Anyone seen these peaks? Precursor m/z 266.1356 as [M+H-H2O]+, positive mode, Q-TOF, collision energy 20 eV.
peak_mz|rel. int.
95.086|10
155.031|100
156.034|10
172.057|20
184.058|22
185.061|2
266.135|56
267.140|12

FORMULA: C15H19F2NO2
RDBE: 6
SMILES: C(=O)(NCC1CCCC(O)C1)c1cc(C)c(F)cc1F
NAME: 2,4-difluoro-N-[(3-hydroxycyclohexyl)methyl]-5-methylbenzamide
